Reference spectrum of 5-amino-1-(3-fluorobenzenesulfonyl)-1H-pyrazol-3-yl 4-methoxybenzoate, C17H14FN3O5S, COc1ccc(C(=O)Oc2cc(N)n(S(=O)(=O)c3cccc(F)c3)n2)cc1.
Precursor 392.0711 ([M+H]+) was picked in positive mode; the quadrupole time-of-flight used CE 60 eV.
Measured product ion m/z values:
strong (>30%): 135.044
medium (5-30%): 77.039 92.026 107.049
weak (<5%): 79.054
